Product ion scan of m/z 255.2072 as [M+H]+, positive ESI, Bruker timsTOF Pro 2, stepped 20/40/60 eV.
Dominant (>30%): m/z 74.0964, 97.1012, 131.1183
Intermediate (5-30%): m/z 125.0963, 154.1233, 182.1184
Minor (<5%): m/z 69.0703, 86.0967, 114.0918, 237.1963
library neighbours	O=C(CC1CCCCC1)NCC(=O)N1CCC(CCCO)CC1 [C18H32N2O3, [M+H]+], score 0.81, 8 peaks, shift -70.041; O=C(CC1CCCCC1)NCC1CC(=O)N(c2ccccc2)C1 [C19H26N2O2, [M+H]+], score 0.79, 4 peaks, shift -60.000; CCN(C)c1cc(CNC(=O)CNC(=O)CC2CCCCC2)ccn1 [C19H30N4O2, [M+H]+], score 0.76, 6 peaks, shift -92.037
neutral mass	254.1994
formula	C14H26N2O2
fragments	237.1963 C14H25N2O+, 182.1184 C10H16NO2+, 154.1233 C9H16NO+, 131.1183 C6H15N2O+, 125.0963 C8H13O+, 114.0918 C6H12NO+, 97.1012 C7H13+, 74.0964 C4H12N+
smiles	CC(C)CNC(=O)CNC(=O)CC1CCCCC1
